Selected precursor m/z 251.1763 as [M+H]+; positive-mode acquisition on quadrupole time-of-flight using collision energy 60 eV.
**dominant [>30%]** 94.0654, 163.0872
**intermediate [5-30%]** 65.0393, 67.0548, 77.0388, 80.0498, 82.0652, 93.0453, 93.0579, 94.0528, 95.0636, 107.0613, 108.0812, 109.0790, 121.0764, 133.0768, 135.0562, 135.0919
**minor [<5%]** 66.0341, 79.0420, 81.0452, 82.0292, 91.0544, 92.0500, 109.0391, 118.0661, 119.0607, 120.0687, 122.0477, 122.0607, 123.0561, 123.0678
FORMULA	C14H22N2O2
SMILES	Cc1nc(C(=O)OCC(C)(C)C)c2n1CCCC2
